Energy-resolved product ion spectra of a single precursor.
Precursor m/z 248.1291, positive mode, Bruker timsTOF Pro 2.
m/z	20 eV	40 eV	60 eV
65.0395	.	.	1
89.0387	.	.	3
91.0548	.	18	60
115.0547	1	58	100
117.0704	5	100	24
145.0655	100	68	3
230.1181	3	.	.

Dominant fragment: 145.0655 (C10H9O+) at low energy, 115.0547 (C9H7+) at high energy.
1. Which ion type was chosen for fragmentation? [M+H]+
2. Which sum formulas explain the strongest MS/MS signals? 145.0655 C10H9O+, 117.0704 C9H9+, 115.0547 C9H7+, 91.0548 C7H7+
3. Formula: C14H17NO3
4. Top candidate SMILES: C1CCc2cccc(C(=O)NCC(C)C(=O)O)c21
